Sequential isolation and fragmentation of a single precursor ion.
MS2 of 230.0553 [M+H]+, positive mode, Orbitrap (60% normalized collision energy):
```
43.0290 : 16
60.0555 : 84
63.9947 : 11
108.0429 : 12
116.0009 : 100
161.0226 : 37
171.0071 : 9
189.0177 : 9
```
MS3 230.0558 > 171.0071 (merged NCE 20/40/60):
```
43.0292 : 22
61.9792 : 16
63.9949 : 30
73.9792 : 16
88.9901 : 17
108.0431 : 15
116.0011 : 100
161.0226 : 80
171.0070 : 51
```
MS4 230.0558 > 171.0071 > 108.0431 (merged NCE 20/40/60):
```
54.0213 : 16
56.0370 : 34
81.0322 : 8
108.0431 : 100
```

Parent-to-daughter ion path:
C6H9ClN7O+ -(CH5N3)-> C5H4ClN4O+ -(CClO)-> C4H4N4+
Q: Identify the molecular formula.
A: C6H8ClN7O
Q: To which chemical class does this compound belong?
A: Pyrazines
Q: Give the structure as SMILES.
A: NC(N)=NC(=O)c1nc(Cl)c(N)nc1N
Q: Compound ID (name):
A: Amiloride
